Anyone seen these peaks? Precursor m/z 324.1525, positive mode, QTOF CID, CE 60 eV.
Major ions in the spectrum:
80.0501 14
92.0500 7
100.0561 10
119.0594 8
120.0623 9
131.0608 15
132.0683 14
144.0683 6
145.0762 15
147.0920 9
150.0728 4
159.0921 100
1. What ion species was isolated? [M+H]+
2. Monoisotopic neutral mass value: 323.1445
3. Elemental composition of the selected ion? C16H20F2N3O2+
4. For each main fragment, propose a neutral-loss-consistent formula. 159.0921 C10H11N2+; 145.0762 C9H9N2+; 132.0683 C8H8N2+; 131.0608 C8H7N2+; 100.0561 C5H7FN+
5. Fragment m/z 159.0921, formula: C10H11N2+
6. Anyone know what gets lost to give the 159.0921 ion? C6H9F2NO2
7. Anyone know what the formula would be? C16H19F2N3O2
8. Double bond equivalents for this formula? 8
9. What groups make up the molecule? amide; alcohol; benzene ring; pyrrolidine; imidazole
10. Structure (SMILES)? CCc1nc2ccccc2n1CC(=O)N1CC(F)(F)CC1CO
